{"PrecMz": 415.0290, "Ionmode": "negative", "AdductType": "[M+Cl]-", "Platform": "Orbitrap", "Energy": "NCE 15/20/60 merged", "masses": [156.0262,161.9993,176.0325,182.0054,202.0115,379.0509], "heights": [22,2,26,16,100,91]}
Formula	C15H10F6N2O3
Smiles	O=C(Nc1cc(C(F)(F)F)ccc1O)Nc1cc(C(F)(F)F)ccc1O
